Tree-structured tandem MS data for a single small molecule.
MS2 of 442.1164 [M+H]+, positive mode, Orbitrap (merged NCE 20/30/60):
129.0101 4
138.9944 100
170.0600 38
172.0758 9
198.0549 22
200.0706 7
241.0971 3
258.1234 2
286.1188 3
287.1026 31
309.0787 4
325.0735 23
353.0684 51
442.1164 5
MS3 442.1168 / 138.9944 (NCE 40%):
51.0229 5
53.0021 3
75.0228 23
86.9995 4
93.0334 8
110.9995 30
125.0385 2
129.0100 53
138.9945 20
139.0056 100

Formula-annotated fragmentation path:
C22H21ClN3O5+, minus C15H17N3O4 gives C7H4ClO+
Which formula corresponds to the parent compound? C22H20ClN3O5
Proposed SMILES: CC(NC(=O)C(Cc1cc(=O)[nH]c2ccccc12)NC(=O)c1ccc(Cl)cc1)C(=O)O
